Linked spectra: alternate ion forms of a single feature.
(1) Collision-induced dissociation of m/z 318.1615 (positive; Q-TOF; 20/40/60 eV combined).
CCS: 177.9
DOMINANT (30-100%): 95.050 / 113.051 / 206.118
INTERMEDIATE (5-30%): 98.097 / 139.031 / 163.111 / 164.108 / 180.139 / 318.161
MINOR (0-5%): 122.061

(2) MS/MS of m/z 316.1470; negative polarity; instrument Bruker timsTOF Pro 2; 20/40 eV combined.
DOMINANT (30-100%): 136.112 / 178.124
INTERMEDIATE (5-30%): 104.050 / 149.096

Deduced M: 317.1542 from 318.1615 as [M+H]+, 317.1543 from 316.1470 as [M-H]-.
1. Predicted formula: C17H20FN3O2
2. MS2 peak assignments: from the [M+H]+ precursor, 206.118 C12H16NO2+, 139.031 C6H4FN2O+, 113.051 C5H6FN2+, 98.097 C6H12N+, 95.050 C6H7O+
3. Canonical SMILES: Cc1ccc(C2CC(C)CCN2C(=O)Nc2ccncc2F)o1
